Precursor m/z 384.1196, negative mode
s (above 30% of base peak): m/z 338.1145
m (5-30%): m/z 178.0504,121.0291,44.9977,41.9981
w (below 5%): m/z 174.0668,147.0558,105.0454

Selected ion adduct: [M+HCOO]-
Molecule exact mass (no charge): 339.1219
Formulas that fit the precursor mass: C10H21N5O6S (+0.4 ppm), C14H21F3NO3P (+0.8 ppm), C18H17N3O4 (-1.5 ppm), C9H19FN7O4P (-1.8 ppm), C13H17F4N3O3 (+2.3 ppm); 33 CHNOPSFCl formulas within 5 ppm
Molecular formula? C18H17N3O4
Which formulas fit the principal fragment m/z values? 338.1145 C18H16N3O4-, 178.0504 C9H8NO3-, 174.0668 C9H8N3O-, 121.0291 C7H5O2-, 44.9977 CHO2-, 41.9981 CNO-
Notable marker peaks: 41.9981 = cyanate
Structure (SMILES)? COC(=O)c1ccc(C(=O)NCc2ccc(-c3ccnn3C)o2)cc1
Instrument: Orbitrap ID-X
Which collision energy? NCE 15/20/60 merged
